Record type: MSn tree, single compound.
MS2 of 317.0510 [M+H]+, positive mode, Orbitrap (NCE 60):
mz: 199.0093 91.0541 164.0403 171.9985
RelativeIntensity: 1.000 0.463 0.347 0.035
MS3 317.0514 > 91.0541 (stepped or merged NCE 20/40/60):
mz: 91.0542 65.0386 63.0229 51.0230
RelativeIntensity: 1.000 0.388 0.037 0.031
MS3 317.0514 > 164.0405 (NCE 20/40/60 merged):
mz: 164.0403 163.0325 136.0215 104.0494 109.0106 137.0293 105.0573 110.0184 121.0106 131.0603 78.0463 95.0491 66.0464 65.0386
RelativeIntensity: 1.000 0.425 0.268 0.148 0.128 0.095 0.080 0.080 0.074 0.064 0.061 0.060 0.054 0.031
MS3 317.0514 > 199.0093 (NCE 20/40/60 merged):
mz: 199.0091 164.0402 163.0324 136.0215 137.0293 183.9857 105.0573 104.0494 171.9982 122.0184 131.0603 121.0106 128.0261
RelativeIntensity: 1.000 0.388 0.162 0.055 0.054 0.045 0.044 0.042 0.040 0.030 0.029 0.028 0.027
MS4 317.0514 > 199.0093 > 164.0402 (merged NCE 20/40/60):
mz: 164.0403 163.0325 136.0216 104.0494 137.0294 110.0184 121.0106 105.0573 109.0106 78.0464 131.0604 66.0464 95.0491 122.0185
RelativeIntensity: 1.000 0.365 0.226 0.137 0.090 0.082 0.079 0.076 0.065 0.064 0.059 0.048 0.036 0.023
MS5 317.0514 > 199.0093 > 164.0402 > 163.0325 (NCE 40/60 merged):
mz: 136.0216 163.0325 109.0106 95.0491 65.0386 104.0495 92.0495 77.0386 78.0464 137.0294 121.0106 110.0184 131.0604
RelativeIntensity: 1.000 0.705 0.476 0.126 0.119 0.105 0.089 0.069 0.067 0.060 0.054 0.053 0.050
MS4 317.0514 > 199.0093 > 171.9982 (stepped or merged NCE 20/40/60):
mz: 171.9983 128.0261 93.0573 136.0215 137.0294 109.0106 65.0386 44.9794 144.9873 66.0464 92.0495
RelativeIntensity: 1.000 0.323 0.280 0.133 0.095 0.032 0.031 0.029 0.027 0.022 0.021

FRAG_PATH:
C16H14ClN2OS+ -(C9H7ClN2OS)-> C7H7+
C16H14ClN2OS+ -(C8H6ClO)-> C8H8N2S+
C16H14ClN2OS+ -(C8H6O)-> C8H8ClN2S+ -(Cl)-> C8H8N2S+ -(H)-> C8H7N2S+
C16H14ClN2OS+ -(C8H6O)-> C8H8ClN2S+ -(CHN)-> C7H7ClNS+
Question: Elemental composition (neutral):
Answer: C16H13ClN2OS
Question: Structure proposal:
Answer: c1c(Cl)c(C)cc2sc(NC(=O)Cc3ccccc3)nc12
